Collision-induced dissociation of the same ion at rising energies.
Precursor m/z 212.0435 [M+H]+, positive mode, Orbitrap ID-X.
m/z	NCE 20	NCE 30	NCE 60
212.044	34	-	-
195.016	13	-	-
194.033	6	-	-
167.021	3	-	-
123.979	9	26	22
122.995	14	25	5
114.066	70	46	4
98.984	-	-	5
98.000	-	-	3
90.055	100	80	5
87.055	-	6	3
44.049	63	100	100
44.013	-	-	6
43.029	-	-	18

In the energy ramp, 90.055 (C3H8NO2+) starts as the base peak and 44.049 (C2H6N+) ends as it.
FORMULA	C4H10N3O5P
CLASS	Carboxylic acids and derivatives / Amino acids, peptides, and analogues
SMILES	N(C)(CC(=O)O)C(N)=NP(=O)(O)O
NAME	Phosphocreatine
MAIN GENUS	Homo
